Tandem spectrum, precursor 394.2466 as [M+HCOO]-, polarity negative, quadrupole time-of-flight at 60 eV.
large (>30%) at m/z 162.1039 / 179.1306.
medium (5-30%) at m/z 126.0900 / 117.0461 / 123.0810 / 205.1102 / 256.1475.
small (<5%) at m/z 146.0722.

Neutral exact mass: 349.2478. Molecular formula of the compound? C18H31N5O2. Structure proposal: CC(C)c1nc2n(n1)CC(NC(=O)N1CC(C)(C)OC(C)(C)C1)CC2.
